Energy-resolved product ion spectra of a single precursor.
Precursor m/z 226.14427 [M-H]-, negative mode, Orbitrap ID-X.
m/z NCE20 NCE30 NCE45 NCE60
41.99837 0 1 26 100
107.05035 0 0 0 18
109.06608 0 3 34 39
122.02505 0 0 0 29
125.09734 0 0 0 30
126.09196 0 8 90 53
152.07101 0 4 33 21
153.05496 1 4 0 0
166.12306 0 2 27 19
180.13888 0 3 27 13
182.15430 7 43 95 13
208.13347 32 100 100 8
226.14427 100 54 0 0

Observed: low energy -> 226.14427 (C12H20NO3-) base peak; high energy -> 41.99837 (CNO-) base peak.
FRAGMENTS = 208.13347 C12H18NO2-; 182.15430 C11H20NO-; 180.13888 C11H18NO-; 166.12306 C10H16NO-; 152.07101 C8H10NO2-; 126.09196 C7H12NO-; 125.09734 C8H13O-; 122.02505 C6H4NO2-
FORMULA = C12H21NO3
SMILES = CC(C)(C)NC(=O)CC1(C(=O)O)CCCC1
